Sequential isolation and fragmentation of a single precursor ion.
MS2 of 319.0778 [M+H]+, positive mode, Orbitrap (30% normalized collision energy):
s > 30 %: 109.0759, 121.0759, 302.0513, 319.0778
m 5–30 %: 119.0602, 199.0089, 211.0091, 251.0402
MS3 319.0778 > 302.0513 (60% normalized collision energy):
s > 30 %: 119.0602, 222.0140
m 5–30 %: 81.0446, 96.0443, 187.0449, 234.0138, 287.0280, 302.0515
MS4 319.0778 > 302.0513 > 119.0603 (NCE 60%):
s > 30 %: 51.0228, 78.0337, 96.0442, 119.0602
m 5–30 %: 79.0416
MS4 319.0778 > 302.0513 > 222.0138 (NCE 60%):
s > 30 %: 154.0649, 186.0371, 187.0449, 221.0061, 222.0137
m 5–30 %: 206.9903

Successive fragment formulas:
C15H16ClN4S+ -(H3N)-> C15H13ClN3S+ -(C8H6ClNS)-> C7H7N2+
C15H16ClN4S+ -(H3N)-> C15H13ClN3S+ -(C4H4N2)-> C11H9ClNS+
FORMULA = C15H15ClN4S
SMILES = Cc1ccc(Cl)c2sc(N3CC(Cn4ccnc4)C3)nc12
